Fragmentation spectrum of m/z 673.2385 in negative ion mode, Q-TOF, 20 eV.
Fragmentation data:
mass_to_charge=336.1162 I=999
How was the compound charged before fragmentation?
[2M-H]-
Neutral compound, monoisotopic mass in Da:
337.1227
Molecular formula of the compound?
C19H16FN3O2
